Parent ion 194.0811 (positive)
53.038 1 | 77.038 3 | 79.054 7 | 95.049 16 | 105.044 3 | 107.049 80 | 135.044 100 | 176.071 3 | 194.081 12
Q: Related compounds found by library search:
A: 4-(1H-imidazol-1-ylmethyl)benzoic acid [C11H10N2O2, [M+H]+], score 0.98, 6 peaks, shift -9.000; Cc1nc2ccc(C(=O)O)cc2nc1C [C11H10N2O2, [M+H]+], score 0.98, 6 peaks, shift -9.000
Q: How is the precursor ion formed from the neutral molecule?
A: [M+H]+
Q: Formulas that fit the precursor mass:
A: C10H11NO3 (-0.4 ppm), C8H13F2NS (+0.8 ppm), C5H12ClN5O (+4.1 ppm)
Q: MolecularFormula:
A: C10H11NO3
Q: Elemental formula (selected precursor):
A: C10H12NO3+
Q: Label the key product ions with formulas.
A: 135.044 C8H7O2+, 107.049 C7H7O+, 95.049 C6H7O+, 79.054 C6H7+, 77.038 C6H5+
Q: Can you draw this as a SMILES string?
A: CC(=O)NCc1ccc(C(=O)O)cc1
Q: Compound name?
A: 4-(acetamidomethyl)benzoic acid
Q: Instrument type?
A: Orbitrap ID-X
Q: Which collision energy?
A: NCE 20/30/60 merged
